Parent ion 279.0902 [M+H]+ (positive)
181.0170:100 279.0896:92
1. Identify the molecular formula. C14H15ClN2O2
2. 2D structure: O=c1c2ccc(Cl)cc2ncn1CC1(O)CCCC1
3. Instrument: Bruker timsTOF Pro 2
4. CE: 20 eV
